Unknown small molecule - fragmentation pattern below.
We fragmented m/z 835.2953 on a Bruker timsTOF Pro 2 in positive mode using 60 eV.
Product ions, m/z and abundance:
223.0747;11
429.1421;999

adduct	[2M+Na]+
formula	C23H22N2O5
groups	ester, amide, phenol, methoxy, benzene ring
smiles	COC(=O)C(NC(=O)CCNC(=O)c1ccc2ccccc2c1)c1ccc(O)cc1
name	methyl 2-(4-hydroxyphenyl)-2-{3-[(naphthalen-2-yl)formamido]propanamido}acetate
